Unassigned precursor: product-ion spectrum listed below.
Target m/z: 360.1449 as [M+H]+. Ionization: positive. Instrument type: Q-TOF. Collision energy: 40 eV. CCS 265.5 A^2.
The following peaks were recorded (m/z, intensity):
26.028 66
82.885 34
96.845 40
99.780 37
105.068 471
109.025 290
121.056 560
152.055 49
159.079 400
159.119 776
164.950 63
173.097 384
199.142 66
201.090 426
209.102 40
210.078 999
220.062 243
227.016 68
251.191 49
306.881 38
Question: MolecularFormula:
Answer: C19H21NO6
Question: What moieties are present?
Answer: carboxylic acid; amide; benzene ring; morpholine; furan
Question: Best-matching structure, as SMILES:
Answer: Cc1ccc(OCc2ccc(C(=O)N3CCOCC3C(=O)O)o2)c(C)c1
Question: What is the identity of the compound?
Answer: 4-{5-[(2,4-dimethylphenoxy)methyl]furan-2-carbonyl}morpholine-3-carboxylic acid
